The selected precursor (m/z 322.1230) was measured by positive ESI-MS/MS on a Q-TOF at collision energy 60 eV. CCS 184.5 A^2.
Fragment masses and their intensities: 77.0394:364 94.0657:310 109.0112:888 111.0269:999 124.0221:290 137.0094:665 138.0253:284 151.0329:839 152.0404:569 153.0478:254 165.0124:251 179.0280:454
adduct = [M+H]+
fragments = 179.0280 C8H7N2OS+; 152.0404 C7H8N2S+; 151.0329 C7H7N2S+; 138.0253 C6H6N2S+; 94.0657 C6H8N+
formula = C15H19N3O3S
smiles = Cc1oc(C(N)=O)cc1-c1csc(NC(=O)CC(C)CC)n1
